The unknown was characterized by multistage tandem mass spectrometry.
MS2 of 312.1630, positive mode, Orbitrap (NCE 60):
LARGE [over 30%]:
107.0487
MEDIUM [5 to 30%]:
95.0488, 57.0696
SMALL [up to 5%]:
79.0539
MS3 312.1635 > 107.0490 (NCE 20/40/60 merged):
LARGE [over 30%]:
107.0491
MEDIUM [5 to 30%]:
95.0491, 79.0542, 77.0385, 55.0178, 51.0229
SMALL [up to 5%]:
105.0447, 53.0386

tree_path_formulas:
C16H26NO3S+ -(C9H19NO2S)-> C7H7O+
ADDUCT: [M+H]+
FORMULA: C16H25NO3S
SMILES: CCCCOc1ccc(CNC2(C)CCS(=O)(=O)C2)cc1
